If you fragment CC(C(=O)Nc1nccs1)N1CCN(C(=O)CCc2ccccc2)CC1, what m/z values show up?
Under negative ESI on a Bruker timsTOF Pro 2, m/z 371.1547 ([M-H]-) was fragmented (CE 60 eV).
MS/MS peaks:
质荷比 | 相对强度 | 归属
65.014 | 63 | C3HN2-
95.025 | 99 | 
96.045 | 28 | C5H6NO-
97.995 | 793 | C3H2N2S-
99.003 | 360 | C3H3N2S-
162.066 | 22 | C8H8N3O-
181.109 | 999 | 
313.169 | 751 | 
